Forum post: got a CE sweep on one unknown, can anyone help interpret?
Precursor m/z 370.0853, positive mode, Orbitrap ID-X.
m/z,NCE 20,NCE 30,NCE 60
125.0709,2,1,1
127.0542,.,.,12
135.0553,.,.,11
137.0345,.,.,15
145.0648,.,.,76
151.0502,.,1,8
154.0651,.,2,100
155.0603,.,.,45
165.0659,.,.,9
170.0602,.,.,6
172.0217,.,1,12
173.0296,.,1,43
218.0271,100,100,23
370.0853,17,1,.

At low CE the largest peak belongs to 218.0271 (C11H8NO2S+); by high CE, 154.0651 (C11H8N+) is largest.
Adduct	[M+H]+
Fragments	218.0271 C11H8NO2S+; 173.0296 C10H7NS+; 172.0217 C10H6NS+; 154.0651 C11H8N+; 137.0345 C6H5N2O2+; 135.0553 C7H7N2O+; 127.0542 C10H7+
Formula	C18H15N3O4S
Smiles	COc1ncccc1NC(=O)CN1c2cccc3cccc(c23)S1(=O)=O
